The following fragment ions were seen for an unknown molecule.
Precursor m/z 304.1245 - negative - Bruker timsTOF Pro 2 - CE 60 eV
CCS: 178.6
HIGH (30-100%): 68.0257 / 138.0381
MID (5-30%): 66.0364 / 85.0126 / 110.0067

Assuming [M-H]-, subtracting the adduct gives 304.1245 + 1.0073 = 305.1318 Da for the neutral.
formula_candidates=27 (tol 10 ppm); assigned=C14H19N5OS; error=+2.4 ppm; rdbe=8
Candidate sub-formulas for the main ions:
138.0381 C7H8NS-, loss of C7H10N4O
110.0067 C5H4NS-, loss of C9H14N4O
68.0257 C2H2N3-, loss of C12H16N2OS
66.0364 C4H4N-, loss of C10H14N4OS
Structural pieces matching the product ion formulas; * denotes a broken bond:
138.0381 *c1nc2c(s1)CCCC2
68.0257 *n1cncn1
Identification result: N-[1-(4,5,6,7-tetrahydro-1,3-benzothiazol-2-yl)ethyl]-3-(1H-1,2,4-triazol-1-yl)propanamide (C14H19N5OS) with SMILES CC(NC(=O)CCn1cncn1)c1nc2c(s1)CCCC2.
